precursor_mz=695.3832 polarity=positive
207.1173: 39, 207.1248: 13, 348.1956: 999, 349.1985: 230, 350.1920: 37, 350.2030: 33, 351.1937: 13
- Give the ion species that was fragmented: [2M+H]+
- Determine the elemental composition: C15H29N3O4S
- Instrument: Bruker timsTOF Pro 2
- CE: 20 eV
- CCS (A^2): 269.9
